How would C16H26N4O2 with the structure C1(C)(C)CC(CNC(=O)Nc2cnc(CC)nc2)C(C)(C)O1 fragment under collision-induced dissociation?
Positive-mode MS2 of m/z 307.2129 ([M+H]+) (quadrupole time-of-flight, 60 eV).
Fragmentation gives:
80.0376:11[C4H4N2+] 80.0500:5[C5H6N+] 81.0449:4[C4H5N2+] 82.0531:14[C4H6N2+] 95.0611:20[C5H7N2+] 96.0584:4 97.0770:14[C5H9N2+] 107.0486:5[C7H7O+] 107.0611:11[C6H7N2+] 109.0644:24[C7H9O+] 122.0725:17[C6H8N3+] 123.0563:6[C6H7N2O+] 124.0880:28[C6H10N3+] 134.0354:4[C6H4N3O+] 135.0437:65 150.0671:100[C7H8N3O+]
CCS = 187.9
